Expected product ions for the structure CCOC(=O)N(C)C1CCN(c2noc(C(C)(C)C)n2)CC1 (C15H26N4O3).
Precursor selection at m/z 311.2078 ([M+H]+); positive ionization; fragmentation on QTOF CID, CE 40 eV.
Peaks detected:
80.050=3% (C5H6N+)
82.066=13% (C5H8N+)
98.036=3% (C3H4N3O+)
109.077=5% (C6H9N2+)
124.087=5% (C6H10N3+)
151.075=3% (C9H11O2+)
152.082=9% (C7H10N3O+)
154.098=38% (C7H12N3O+)
180.114=26% (C9H14N3O+)
193.122=4%
208.145=100% (C11H18N3O+)
